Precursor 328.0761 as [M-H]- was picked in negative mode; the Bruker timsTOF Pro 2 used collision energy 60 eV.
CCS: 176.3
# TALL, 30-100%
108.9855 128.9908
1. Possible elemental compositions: C14H9F2N7O (-0.9 ppm), C15H17ClFNO4 (+1.1 ppm), C12H19F3NO2PS (+2.3 ppm), C13H13F2N3O5 (+3.2 ppm), C10H17ClF5NO3 (+5.1 ppm); 70 CHNOPSFCl formulas within 10 ppm
2. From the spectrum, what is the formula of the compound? C15H17ClFNO4
3. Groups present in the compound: carboxylic acid; amide; benzene ring; aryl fluoride; aryl chloride
4. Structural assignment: O=C(O)CCN(C(=O)c1ccc(Cl)cc1F)C1CCOCC1
